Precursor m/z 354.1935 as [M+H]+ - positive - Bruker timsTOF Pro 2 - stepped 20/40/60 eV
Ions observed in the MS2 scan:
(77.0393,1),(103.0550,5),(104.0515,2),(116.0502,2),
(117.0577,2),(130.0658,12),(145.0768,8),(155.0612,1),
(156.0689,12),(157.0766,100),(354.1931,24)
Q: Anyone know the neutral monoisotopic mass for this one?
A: 353.1852
Q: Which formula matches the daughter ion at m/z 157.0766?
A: C10H9N2+
Q: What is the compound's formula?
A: C19H23N5O2
Q: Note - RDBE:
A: 11
Q: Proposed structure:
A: c1ccc(-n2ccnc2CNC2COCC2Oc2cnn(CC)c2)cc1
Q: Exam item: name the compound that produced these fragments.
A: (3S,4S)-4-[(1-ethyl-1H-pyrazol-4-yl)oxy]-N-[(1-phenyl-1H-imidazol-2-yl)methyl]oxolan-3-amine
